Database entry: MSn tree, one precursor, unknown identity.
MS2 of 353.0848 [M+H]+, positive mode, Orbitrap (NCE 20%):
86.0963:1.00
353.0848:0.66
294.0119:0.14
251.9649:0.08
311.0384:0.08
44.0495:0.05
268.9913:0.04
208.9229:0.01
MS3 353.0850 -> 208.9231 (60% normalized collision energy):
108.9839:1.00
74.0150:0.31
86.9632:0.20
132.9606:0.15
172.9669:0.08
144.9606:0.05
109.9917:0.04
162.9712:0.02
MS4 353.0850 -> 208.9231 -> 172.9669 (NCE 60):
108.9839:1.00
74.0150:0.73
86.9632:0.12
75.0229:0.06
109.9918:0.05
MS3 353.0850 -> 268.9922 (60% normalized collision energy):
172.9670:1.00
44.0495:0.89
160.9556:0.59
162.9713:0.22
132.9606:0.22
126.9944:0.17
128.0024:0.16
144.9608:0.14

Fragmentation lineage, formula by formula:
C14H23Cl2N2O2S+ -(C8H20N2)-> C6H3Cl2O2S+
C14H23Cl2N2O2S+ -(C6H12)-> C8H11Cl2N2O2S+
1. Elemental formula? C14H22Cl2N2O2S
2. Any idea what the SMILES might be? CC(C)NCCN(C(C)C)S(=O)(=O)c1ccc(Cl)cc1Cl
